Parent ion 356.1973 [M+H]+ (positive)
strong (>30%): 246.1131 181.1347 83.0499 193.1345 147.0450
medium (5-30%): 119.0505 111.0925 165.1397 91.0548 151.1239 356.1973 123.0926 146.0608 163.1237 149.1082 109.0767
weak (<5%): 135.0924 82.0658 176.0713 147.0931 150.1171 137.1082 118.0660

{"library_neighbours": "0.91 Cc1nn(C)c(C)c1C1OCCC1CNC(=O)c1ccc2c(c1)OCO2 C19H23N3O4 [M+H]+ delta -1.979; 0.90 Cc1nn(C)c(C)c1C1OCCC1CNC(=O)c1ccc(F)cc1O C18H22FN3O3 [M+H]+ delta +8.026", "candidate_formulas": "C20H25N3O3 (+1.2 ppm), C15H28F3N3OS (-1.4 ppm), C10H26FN9O2S (-3.9 ppm), C20H25F4N (-6.4 ppm), C16H21N9O (+8.8 ppm); 43 CHNOPSFCl formulas within 10 ppm", "formula": "C20H25N3O3", "fragments": "246.1131 C14H16NO3+, 193.1345 C11H17N2O+, 181.1347 C10H17N2O+, 147.0450 C9H7O2+, 83.0499 C5H7O+", "diagnostic_ions": "91.0548 = benzyl/tropylium", "rdbe": "10", "smiles": "Cc1nn(C)c(C)c1C1OCCC1CNC(=O)c1ccc2c(c1)COC2", "instrument": "Bruker timsTOF Pro 2", "collision_energy": "stepped 20/40/60 eV", "ccs": "186.8"}
